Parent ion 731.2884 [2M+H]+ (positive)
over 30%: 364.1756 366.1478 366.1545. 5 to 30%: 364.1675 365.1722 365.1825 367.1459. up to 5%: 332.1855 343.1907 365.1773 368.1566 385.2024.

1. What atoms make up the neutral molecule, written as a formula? C17H23N3O4S
2. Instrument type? Bruker timsTOF Pro 2
3. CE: 20 eV
4. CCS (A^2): 261.4
